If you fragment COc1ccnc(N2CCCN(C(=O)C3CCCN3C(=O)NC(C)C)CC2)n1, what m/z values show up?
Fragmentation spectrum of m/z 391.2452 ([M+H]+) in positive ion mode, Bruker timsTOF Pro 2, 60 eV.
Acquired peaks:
strong (>30%): 70.065 152.082 166.098
medium (5-30%): 109.040 138.067 209.140
weak (<5%): 68.050 125.071 153.103 164.082 219.124
Ion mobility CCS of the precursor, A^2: 190.2
